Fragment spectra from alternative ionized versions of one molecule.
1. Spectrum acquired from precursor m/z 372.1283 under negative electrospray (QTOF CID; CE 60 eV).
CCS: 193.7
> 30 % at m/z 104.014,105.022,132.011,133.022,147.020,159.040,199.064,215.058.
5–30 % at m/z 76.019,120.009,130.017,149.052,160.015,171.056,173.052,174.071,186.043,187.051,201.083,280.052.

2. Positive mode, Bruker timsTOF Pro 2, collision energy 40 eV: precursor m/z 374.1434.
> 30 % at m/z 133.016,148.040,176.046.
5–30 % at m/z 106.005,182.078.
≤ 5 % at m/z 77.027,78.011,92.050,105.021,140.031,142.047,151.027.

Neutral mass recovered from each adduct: 373.1356 from 372.1283 as [M-H]-; 373.1361 from 374.1434 as [M+H]+.
Formula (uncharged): C18H17F2N5O2. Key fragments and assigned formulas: from the [M+H]+ precursor, 182.078 C10H10F2N+, 176.046 C8H6N3O2+, 140.031 C7H4F2N+. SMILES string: COc1cc2[nH]nnc2cc1C(=O)NC1CCN(c2c(F)cccc2F)C1.
